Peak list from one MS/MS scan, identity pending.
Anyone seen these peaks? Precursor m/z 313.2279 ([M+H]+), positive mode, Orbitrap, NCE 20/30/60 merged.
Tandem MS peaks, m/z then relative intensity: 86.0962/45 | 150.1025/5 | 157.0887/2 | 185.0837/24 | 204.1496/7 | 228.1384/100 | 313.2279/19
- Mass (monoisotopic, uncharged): 312.2202
- Fragment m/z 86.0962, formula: C5H12N+
- Best-fit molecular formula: C20H28N2O
- How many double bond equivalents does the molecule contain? 8
- Structure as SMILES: c1c(CCCC)ccc2[nH]c(C)c(CN3CCCCC3)c(=O)c12
